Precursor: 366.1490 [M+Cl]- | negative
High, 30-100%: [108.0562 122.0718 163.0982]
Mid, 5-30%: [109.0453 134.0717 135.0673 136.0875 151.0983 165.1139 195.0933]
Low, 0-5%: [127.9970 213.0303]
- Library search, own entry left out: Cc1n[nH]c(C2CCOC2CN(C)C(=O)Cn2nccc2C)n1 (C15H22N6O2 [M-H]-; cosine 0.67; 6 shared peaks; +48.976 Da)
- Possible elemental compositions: C20H21N5 (-0.3 ppm), C9H26FN7O3S (-1.8 ppm), C13H27F2NO6 (-3.2 ppm), C17H22FN5O (-3.7 ppm), C19H25NO4 (+3.7 ppm); 15 CHNOPSFCl formulas within 5 ppm
- What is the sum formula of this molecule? C17H22FN5O
- Peak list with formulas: 165.1139 C8H13N4-; 163.0982 C8H11N4-; 151.0983 C7H11N4-; 122.0718 C6H8N3-; 108.0562 C5H6N3-
- What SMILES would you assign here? c1(C)ccc(CNC(=O)CN2CCC(c3n[nH]c(C)n3)C2)cc1F
- Instrument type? Orbitrap ID-X
- CE: NCE 60%
